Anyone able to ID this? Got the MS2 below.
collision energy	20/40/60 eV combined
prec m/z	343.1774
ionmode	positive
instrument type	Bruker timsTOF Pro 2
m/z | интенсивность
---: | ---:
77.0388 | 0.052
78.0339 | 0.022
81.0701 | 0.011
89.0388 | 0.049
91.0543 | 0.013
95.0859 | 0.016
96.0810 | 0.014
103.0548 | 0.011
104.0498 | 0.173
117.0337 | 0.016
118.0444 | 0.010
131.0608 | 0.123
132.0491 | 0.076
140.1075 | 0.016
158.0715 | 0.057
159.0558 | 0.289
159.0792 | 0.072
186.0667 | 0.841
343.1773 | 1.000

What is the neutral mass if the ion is [M+H]+? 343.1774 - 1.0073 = 342.1701 Da.
A 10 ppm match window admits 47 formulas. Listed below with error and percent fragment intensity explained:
C9H24FN8O3P +2.4 ppm, 52%
C18H22N4O3 +2.7 ppm, 92%
C11H19FN10O2 +7.2 ppm, 50%
Fragments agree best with C18H22N4O3, which has 10 rings plus double bonds and a +2.7 ppm error.
Peak-by-peak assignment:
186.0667 C10H8N3O+, loss of C8H15NO2
159.0792 C11H11O+, loss of C7H12N4O2
158.0715 C9H8N3+, loss of C9H15NO3
104.0498 C7H6N+, loss of C11H17N3O3
89.0388 C7H5+, loss of C11H18N4O3
77.0388 C6H5+, loss of C12H18N4O3; phenyl
Fragment-to-structure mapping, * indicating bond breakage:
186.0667 *C(=O)c1ccc(-n2cncn2)c(C)c1
158.0715 *c1ccc(-n2cncn2)c(C)c1
89.0388 *c1ccc(*)c(C)c1
Conclusion: 2-{1-[3-methyl-4-(1H-1,2,4-triazol-1-yl)benzoyl]azepan-4-yl}acetic acid, C18H22N4O3, Cc1cc(C(=O)N2CCCC(CC(=O)O)CC2)ccc1-n1cncn1.
